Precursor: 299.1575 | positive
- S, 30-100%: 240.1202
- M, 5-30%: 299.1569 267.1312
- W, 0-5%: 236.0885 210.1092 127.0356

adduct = [M+H]+
neutral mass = 298.1493
candidate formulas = C15H20F2N2O2 (+3.2 ppm), C12H27ClN2O2S (+6.9 ppm), C10H18F4N6 (-9.0 ppm); 26 CHNOPSFCl formulas within 10 ppm
formula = C15H20F2N2O2
fragments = 267.1312 C14H17F2N2O+, 240.1202 C13H16F2NO+, 210.1092 C12H14F2N+
rdbe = 6
smiles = CNC(=O)C1(COC)CCCN1Cc1cc(F)ccc1F
instrument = Bruker timsTOF Pro 2
collision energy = 20 eV
ccs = 164.3
